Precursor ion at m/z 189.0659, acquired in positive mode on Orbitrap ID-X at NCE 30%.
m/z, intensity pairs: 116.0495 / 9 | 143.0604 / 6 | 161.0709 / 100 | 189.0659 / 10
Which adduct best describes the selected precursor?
[M+H]+
Suggest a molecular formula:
C10H8N2O2
Propose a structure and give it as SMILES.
Nc1cc(C(=O)O)nc2ccccc12
